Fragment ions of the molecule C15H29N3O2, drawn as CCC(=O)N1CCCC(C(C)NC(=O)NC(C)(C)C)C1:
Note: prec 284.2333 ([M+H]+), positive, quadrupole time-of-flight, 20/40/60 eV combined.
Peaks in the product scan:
above 30% of base peak: 112.113 155.119 168.139 185.165 211.145
5-30%: 74.096
below 5%: 83.073 84.081 95.086 284.232
CCS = 169.9
